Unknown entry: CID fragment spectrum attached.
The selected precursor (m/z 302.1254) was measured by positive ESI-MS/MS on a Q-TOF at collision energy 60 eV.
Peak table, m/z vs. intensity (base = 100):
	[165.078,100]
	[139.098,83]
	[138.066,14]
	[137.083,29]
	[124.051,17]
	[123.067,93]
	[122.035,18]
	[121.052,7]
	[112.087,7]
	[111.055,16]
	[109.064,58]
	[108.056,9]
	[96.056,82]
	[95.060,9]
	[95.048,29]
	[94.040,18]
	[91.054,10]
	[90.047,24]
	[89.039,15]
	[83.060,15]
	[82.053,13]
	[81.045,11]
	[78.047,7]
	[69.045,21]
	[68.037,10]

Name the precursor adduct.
[M+H]+
Precursor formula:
C14H16N5O3+
Write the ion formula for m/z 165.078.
C7H9N4O+
Give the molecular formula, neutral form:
C14H15N5O3
Number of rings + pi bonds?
10
Identify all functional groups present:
amide, aniline nitrogen, nitro, benzene ring, pyrimidine
Proposed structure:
n1cncc(NC(=O)Cc2ccc([N+](=O)[O-])cc2)c1N(C)C
